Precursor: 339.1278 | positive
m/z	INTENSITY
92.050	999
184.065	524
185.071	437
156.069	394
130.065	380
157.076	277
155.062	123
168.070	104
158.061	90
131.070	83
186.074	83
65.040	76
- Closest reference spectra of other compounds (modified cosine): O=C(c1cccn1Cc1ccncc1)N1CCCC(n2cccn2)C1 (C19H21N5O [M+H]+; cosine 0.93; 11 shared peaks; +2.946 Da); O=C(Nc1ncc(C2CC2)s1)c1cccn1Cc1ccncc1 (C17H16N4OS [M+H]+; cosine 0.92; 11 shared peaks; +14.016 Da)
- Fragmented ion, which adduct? [M+H]+
- Candidate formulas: C12H23ClF4N2S (-0.4 ppm), C18H18N4OS (+1.2 ppm), C15H24F2O2S2 (+5.8 ppm), C14H24ClFN2O2S (-7.6 ppm), C14H21ClF6 (-9.1 ppm); 71 CHNOPSFCl formulas within 10 ppm
- Give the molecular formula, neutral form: C18H18N4OS
- rdbe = 12
- Write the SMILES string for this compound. O=C(Nc1nc2c(s1)CCCC2)c1cccn1Cc1ccncc1
- Instrument: Bruker timsTOF Pro 2
- Collision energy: 60 eV
- CCS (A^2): 184.0
